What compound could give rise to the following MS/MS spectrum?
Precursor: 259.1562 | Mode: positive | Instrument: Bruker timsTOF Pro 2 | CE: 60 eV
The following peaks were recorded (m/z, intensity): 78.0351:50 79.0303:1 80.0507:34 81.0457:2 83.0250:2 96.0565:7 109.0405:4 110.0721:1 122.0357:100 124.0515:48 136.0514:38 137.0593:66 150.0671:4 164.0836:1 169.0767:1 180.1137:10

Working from [M+H]+: M = 259.1562 - 1.0073 = 258.1489 Da.
Accurate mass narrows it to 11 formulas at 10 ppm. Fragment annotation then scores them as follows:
C11H19FN4O2 -1.1 ppm, 34%
C6H20ClFN8 +2.2 ppm, 14%
C14H18N4O +3.3 ppm, 73%
C7H15FN10 +9.3 ppm, 3%
C11H22N4OS -9.7 ppm, 34%
Since C14H18N4O explains more fragment intensity than any rival, it was chosen (+3.3 ppm, RDBE 8).
Proposed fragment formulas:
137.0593 C6H7N3O+, loss of C8H12N
136.0514 C6H6N3O+, loss of C8H13N
124.0515 C5H6N3O+, loss of C9H13N
122.0357 C5H4N3O+, loss of C9H15N
78.0351 C5H4N+, loss of C9H15N3O
Which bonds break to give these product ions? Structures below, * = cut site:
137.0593 *Cc1cc(NC(*)=O)n(C)n1
136.0514 *Cc1cc(NC(*)=O)n(C)n1
124.0515 *C(=O)Nc1cc(*)nn1C
122.0357 *C(=O)Nc1cc(*)nn1C
Result: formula C14H18N4O, SMILES CC(C)Cc1cc(NC(=O)c2ccccn2)n(C)n1
